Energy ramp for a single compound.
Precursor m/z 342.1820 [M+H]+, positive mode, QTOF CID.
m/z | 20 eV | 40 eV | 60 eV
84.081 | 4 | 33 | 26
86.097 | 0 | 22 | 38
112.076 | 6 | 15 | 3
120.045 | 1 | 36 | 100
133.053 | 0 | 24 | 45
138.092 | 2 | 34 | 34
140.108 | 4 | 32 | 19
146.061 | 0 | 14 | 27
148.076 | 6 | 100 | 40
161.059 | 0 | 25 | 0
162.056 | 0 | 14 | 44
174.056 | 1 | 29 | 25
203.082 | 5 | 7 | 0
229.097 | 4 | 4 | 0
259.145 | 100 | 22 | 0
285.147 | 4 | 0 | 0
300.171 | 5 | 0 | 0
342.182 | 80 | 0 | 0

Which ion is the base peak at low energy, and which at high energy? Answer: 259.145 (C15H19N2O2+) and 120.045 (C7H6NO+), respectively.
1. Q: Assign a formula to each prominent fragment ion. 259.145 C15H19N2O2+, 174.056 C10H8NO2+, 162.056 C9H8NO2+, 161.059 C10H9O2+, 148.076 C9H10NO+, 146.061 C9H8NO+, 140.108 C8H14NO+, 138.092 C8H12NO+
2. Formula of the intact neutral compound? C19H23N3O3
3. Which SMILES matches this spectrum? Cc1cc(CN2CC(C(=O)N3CCCCC3)Oc3ccccc32)no1
4. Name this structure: 4-[(5-methyl-1,2-oxazol-3-yl)methyl]-2-(piperidine-1-carbonyl)-3,4-dihydro-2H-1,4-benzoxazine
